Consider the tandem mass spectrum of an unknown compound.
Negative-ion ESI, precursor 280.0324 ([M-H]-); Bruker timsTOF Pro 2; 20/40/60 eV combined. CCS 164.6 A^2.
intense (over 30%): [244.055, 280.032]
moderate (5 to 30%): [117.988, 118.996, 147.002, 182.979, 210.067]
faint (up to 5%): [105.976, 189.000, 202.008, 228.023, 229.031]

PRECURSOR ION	C12H11ClN3OS-
FRAGMENTS	244.055 C12H10N3OS-, 229.031 C11H7N3OS-, 202.008 C9H4N3OS-, 182.979 C7H4ClN2S-, 147.002 C7H3N2S-
FORMULA	C12H12ClN3OS
RDBE	8
GROUPS	amide, thiophene, pyrazole, aryl chloride
SMILES	CC1CC1NC(=O)c1c[nH]nc1-c1ccc(Cl)s1
